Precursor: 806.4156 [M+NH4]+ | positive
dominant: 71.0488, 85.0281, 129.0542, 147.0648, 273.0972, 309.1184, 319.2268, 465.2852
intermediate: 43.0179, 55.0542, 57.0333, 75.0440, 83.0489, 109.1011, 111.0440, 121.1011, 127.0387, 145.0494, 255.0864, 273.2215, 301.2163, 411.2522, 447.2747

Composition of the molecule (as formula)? C38H60O17. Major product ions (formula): 465.2852 C26H41O7+; 309.1184 C12H21O9+; 129.0542 C6H9O3+. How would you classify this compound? Lipids and lipid-like molecules > Prenol lipids. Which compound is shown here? Dulcoside A. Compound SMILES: C=C1CC23CCC4C(C)(C(=O)OC5OC(CO)C(O)C(O)C5O)CCCC4(C)C2CCC1(OC1OC(CO)C(O)C(O)C1OC1OC(C)C(O)C(O)C1O)C3. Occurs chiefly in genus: Stevia. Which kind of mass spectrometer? Orbitrap ID-X, MSn scans merged into one pseudo-MS2. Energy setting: stepped or merged NCE 15/20/40/60.
